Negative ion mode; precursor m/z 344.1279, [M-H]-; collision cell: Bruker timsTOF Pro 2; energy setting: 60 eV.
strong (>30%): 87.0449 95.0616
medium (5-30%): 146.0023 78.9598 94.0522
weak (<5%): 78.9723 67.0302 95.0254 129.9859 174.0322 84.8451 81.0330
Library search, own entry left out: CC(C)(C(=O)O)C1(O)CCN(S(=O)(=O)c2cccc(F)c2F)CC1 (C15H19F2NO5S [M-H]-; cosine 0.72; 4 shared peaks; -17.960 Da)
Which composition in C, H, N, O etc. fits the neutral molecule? C14H23N3O5S
What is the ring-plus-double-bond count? 5
Suggested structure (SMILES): CCn1cnc(S(=O)(=O)N2CCC(O)(C(C)(C)C(=O)O)CC2)c1
